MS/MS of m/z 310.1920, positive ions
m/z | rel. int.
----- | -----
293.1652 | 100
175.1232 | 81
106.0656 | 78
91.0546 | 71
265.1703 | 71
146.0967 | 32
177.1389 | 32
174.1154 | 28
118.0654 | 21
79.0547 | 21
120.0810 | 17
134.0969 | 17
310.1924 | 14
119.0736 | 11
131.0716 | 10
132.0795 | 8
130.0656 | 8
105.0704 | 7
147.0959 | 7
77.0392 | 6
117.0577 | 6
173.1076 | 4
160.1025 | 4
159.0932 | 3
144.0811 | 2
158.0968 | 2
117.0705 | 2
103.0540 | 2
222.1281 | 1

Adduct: [M+H]+
Candidate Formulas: C16H24FN3O2 (-1.7 ppm), C19H23N3O (+2.0 ppm), C11H27N5O3S (+4.1 ppm); 16 CHNOPSFCl formulas within 10 ppm
Formula: C19H23N3O
Rdbe: 10
Smiles: O=C(C(N)c1ccccc1)N1CCN(c2ccccc2C)CC1
Instrument: Bruker timsTOF Pro 2
Collision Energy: 20/40/60 eV combined
Ccs: 179.4
